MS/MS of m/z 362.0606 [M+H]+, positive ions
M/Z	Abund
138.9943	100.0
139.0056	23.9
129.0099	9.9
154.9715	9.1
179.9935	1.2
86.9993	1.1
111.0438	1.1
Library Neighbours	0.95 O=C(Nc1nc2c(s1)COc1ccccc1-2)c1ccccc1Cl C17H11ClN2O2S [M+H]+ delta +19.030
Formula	C18H16ClNO3S
Fragments	138.9943 C7H4ClO+, 129.0099 C6H6ClO+
Groups	ester; benzene ring; morpholine; aryl chloride
Smiles	O=C(Oc1ccccc1C(=S)N1CCOCC1)c1ccc(Cl)cc1
Instrument	Orbitrap ID-X
Collision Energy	60% (normalized)
